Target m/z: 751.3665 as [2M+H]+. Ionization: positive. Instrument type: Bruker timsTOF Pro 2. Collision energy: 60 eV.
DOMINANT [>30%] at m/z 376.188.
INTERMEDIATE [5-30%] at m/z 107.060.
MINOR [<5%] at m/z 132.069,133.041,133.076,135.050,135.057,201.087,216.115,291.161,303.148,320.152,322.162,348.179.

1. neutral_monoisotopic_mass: 375.1808
2. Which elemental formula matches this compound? C20H21N7O
3. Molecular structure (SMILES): Cn1nnc2c(C(=O)N3CCC(Cc4nc5ccccc5[nH]4)CC3)ccnc21
